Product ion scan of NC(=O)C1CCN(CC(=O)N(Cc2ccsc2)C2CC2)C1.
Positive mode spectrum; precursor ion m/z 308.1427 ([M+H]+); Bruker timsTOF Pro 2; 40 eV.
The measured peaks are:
70.0654 7
82.0653 6
97.0113 17
98.0607 39
127.0874 100
